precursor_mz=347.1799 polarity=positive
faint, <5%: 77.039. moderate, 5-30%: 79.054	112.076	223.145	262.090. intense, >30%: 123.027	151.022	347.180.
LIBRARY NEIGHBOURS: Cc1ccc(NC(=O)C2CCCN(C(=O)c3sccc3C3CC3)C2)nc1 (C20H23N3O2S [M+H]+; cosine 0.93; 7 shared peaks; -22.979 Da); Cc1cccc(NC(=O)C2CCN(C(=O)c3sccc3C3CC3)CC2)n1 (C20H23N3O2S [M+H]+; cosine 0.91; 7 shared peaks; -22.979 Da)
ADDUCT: [M+H]+
CANDIDATE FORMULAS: C16H27FN2O3S (-0.1 ppm), C19H26N2O2S (+3.2 ppm), C13H28F2N2O4S (-3.4 ppm), C11H22F4N6O2 (-4.1 ppm), C15H30Cl2F2N2 (-8.1 ppm); 53 CHNOPSFCl formulas within 10 ppm
FORMULA: C19H26N2O2S
PRECURSOR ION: C19H27N2O2S+
FRAGMENTS: 262.090 C14H16NO2S+; 223.145 C12H19N2O2+; 151.022 C8H7OS+; 123.027 C7H7S+; 79.054 C6H7+
SMILES: O=C(c1sccc1C1CC1)N1CCC(C(=O)N2CCCCC2)CC1
INSTRUMENT: Bruker timsTOF Pro 2
COLLISION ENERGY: stepped 20/40/60 eV
CCS: 183.5
